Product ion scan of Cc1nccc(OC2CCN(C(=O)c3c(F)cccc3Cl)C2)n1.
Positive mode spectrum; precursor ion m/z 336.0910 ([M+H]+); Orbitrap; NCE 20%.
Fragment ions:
data <- data.frame(mz = c(111.0552, 156.9851, 226.0432, 336.0906),
  abundance = c(999, 428, 379, 94))
